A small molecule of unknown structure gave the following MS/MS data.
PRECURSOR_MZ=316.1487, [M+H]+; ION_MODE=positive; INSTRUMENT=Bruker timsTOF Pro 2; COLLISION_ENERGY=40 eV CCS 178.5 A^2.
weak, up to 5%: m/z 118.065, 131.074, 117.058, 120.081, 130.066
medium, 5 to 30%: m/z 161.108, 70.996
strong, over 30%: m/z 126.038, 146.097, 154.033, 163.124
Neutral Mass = 315.1405
Precursor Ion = C17H22N3OS+
Fragments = 154.033 C7H8NOS+, 146.097 C10H12N+, 126.038 C6H8NS+
Formula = C17H21N3OS
Rdbe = 9
Groups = amide; pyridine; piperidine; thiazole
Smiles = c1(CC(=O)N2CCC(c3ccccn3)CC2)csc(CC)n1
